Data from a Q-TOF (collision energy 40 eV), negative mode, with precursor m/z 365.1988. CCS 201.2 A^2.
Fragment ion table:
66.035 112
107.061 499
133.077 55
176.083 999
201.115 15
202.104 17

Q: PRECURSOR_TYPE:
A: [M-H]-
Q: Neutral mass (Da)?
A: 366.2056
Q: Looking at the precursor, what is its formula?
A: C21H25N4O2-
Q: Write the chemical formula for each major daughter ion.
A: 176.083 C9H10N3O-; 107.061 C6H7N2-; 66.035 C4H4N-
Q: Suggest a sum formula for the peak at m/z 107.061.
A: C6H7N2-
Q: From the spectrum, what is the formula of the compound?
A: C21H26N4O2
Q: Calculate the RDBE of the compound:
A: 11
Q: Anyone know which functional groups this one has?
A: amide; benzene ring; piperazine; pyrazole
Q: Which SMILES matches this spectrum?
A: CC(C)(C(=O)N1CCN(C(=O)c2cc(C3CC3)[nH]n2)CC1)c1ccccc1
